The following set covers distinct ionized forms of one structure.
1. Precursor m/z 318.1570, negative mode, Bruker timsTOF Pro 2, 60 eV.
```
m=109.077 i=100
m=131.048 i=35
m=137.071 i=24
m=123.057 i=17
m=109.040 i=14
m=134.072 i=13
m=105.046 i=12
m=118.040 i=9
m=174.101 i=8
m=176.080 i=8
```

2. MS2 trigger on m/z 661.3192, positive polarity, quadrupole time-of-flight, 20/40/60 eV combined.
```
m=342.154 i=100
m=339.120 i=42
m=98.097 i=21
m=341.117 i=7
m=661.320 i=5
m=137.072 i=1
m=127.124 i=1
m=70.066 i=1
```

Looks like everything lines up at 319.1643 from 318.1570 as [M-H]-, 319.1650 from 661.3192 as [2M+Na]+ neutral.
{"formula": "C15H21N5O3", "fragments": "from the [M-H]- precursor, 137.071 C7H9N2O-, 134.072 C7H8N3-, 123.057 C6H7N2O-, 109.077 C6H9N2-, 109.040 C5H5N2O-", "smiles": "COC1CC(c2nc(C)no2)N(C(=O)c2cc(C(C)C)[nH]n2)C1"}
